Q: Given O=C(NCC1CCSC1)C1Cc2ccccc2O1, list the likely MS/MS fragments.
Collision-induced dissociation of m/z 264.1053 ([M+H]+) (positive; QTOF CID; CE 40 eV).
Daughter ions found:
67.0545; 0.03 = C5H7+
91.0545; 1.00 = C7H7+
101.0422; 0.32 = C5H9S+
119.0496; 0.48 = C8H7O+
CCS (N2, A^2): 159.8
